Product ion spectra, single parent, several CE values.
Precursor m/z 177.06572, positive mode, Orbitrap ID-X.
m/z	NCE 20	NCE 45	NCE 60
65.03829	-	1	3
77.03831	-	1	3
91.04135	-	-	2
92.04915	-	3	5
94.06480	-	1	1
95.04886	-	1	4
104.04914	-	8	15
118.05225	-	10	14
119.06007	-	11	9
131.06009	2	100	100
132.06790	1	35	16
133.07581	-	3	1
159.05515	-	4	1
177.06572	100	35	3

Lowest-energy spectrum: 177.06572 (C9H9N2O2+) on top. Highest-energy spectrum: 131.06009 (C8H7N2+) on top.
- Name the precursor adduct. [M+H]+
- What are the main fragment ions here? 132.06790 C8H8N2+; 131.06009 C8H7N2+; 119.06007 C7H7N2+; 118.05225 C7H6N2+
- What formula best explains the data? C9H8N2O2
- Structure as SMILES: c1cccc2c1ncn2CC(=O)O
